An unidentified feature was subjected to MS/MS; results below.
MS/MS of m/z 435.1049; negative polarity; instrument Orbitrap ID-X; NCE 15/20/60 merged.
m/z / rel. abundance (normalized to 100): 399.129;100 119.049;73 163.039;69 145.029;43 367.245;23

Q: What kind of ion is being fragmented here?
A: [M+Cl]-
Q: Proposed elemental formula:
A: C18H24O10
Q: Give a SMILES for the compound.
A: O=C(C=Cc1ccc(O)cc1)OCC(O)COC1OC(CO)C(O)C(O)C1O
Q: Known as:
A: Regaloside A
